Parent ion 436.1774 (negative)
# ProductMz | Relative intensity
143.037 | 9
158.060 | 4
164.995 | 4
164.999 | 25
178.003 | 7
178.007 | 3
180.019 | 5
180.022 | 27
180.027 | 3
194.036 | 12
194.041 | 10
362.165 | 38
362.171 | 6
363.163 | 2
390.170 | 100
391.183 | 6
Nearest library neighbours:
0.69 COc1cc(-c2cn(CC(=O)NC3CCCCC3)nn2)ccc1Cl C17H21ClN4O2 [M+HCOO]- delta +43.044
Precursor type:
[M+HCOO]-
Formulas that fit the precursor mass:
C19H26ClN5O2 (+4.3 ppm), C15H31ClFNO7 (+4.8 ppm), C19H34ClNOS2 (+5.5 ppm); 86 CHNOPSFCl formulas within 10 ppm
Formula:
C19H26ClN5O2
Any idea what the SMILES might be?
c1(Cl)ccc(OC)cc1-c1cn(CC(=O)NC2CCN(C(C)C)CC2)nn1
Which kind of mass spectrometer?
Bruker timsTOF Pro 2
Energy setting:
20/40/60 eV combined
Collision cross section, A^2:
201.2
